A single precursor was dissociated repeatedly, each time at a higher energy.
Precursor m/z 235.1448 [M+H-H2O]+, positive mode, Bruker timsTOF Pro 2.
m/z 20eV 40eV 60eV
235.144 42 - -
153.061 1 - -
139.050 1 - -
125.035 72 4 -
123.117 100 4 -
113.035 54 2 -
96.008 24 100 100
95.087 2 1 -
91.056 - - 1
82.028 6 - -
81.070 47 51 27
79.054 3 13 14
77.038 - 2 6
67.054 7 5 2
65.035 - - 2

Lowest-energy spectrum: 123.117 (C9H15+) on top. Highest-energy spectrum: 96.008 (C4H2NO2+) on top.
formula	C13H20N2O3
smiles	CC(O)(CNC(=O)c1ccon1)C1CCCCC1
name	N-(2-cyclohexyl-2-hydroxypropyl)-1,2-oxazole-3-carboxamide
